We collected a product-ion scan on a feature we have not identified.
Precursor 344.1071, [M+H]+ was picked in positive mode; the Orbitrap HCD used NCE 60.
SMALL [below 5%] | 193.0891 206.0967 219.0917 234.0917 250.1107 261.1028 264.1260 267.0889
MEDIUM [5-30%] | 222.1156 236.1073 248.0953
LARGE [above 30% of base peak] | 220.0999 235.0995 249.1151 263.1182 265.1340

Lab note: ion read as [M+H]+, so M = 344.1071 - 1.0073 = 343.0998 Da.
5 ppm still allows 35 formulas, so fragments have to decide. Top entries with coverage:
C17H17N3O3S +2.2 ppm, 100%
C9H18F5N3O3S +2.7 ppm, 94%
C13H16F2N5O2P -3.3 ppm, 100%
C14H16ClF2N5O -3.8 ppm, 100%
Rather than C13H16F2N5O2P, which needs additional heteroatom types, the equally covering C17H17N3O3S is selected (+2.2 ppm, RDBE 11).
Assign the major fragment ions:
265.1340 C17H17N2O+, loss of HNO2S
263.1182 C17H15N2O+, loss of H3NO2S
249.1151 C17H15NO+, loss of H3N2O2S
248.0953 C16H12N2O+, loss of CH6NO2S
236.1073 C16H14NO+, loss of CH4N2O2S
235.0995 C16H13NO+, loss of CH5N2O2S
222.1156 C15H14N2+, loss of C2H4NO3S
Identification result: Enpp-1-IN-1 (C17H17N3O3S) with SMILES COc1ccc2c(-c3ccc(CNS(N)(=O)=O)cc3)ccnc2c1.
